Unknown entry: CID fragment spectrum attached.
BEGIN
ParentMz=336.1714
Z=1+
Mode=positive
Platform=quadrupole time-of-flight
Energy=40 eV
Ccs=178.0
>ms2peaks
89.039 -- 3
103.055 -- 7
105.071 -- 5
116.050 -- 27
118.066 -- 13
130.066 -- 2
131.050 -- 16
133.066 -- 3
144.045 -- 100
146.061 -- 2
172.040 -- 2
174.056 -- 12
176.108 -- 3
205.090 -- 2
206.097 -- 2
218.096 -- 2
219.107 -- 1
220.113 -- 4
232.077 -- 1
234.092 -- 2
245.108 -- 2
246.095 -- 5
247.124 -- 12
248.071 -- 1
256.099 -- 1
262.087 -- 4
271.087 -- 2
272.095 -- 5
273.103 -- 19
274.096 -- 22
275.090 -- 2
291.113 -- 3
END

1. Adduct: [M+H]+
2. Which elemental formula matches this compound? C20H21N3O2
3. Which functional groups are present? amide, benzene ring, pyridine
4. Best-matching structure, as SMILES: CN(C)C(=O)c1cccc(CCNC(=O)c2cc3ccccn3c2)c1
